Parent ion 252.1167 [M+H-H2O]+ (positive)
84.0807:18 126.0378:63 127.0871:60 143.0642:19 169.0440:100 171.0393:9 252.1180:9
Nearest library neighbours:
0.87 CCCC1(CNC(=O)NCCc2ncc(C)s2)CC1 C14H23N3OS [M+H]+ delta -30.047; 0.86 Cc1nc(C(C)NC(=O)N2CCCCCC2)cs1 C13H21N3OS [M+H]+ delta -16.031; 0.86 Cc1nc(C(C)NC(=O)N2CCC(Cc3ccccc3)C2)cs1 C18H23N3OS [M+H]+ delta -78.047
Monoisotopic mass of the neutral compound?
269.1198
Which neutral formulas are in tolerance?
C12H19N3O2S (+0.7 ppm), C7H20ClN7S (+3.9 ppm), C11H24ClNO2S (-6.1 ppm), C9H18ClF2N5 (-7.0 ppm); 20 CHNOPSFCl formulas within 10 ppm
Anyone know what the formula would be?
C12H19N3O2S
Which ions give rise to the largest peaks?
169.0440 C7H9N2OS+; 143.0642 C6H11N2S+; 127.0871 C6H11N2O+; 126.0378 C6H8NS+; 84.0807 C5H10N+
Structure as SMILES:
Cc1cnc(CCNC(=O)NCC(O)C2CC2)s1
Instrument:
Bruker timsTOF Pro 2
Which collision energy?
20 eV
CCS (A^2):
157.1
